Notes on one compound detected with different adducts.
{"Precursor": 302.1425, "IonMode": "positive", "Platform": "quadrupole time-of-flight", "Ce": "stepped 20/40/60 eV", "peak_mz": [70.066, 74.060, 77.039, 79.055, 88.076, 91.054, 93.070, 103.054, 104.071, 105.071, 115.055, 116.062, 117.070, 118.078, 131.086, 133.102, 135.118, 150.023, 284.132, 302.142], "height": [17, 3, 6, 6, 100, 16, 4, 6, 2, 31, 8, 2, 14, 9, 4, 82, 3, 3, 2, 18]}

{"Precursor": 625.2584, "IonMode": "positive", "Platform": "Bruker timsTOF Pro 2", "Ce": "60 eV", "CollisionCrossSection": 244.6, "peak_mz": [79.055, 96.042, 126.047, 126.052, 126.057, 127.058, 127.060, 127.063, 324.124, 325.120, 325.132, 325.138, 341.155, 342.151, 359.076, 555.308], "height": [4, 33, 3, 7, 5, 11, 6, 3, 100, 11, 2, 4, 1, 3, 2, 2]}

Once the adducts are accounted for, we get 301.1352 from 302.1425 as [M+H]+; 301.1346 from 625.2584 as [2M+Na]+.
Formula:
C14H23NO4S
Product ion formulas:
from the [M+H]+ precursor, 133.102 C10H13+; 118.078 C9H10+; 117.070 C9H9+; 88.076 C4H10NO+; 70.066 C4H8N+
Give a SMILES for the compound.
Cc1cc(C)c(C)c(S(=O)(=O)N(CCO)CCO)c1C
